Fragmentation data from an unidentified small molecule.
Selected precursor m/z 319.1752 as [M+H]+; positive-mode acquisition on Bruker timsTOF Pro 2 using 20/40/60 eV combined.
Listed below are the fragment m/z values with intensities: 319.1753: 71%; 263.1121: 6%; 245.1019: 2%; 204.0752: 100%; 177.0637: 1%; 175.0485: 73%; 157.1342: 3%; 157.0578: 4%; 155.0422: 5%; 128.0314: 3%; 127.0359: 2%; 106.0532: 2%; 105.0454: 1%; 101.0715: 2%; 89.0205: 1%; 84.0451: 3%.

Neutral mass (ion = [M+H]+): 319.1752 - 1.0073 = 318.1679 Da.
How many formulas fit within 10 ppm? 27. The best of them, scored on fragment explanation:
C14H24F2N4S -3.3 ppm, 9%
C14H21F3N4O +3.7 ppm, 100%
C12H18N10O +4.5 ppm, 93%
C17H20F2N4 +7.3 ppm, 58%
C11H22N6O5 +8.7 ppm, 90%
Result: C14H21F3N4O explains the most MS/MS signal at +3.7 ppm, RDBE 5.
Interpreting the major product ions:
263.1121 C10H14F3N4O+, loss of butene (C4H8)
204.0752 C8H9F3N3+, loss of C6H13NO
175.0485 C7H6F3N2+, loss of C7H16N2O
157.1342 C8H17N2O+, loss of C6H5F3N2
Record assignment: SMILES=CC(C)(C)NC(=O)CCN1CCc2[nH]nc(C(F)(F)F)c2C1; formula=C14H21F3N4O
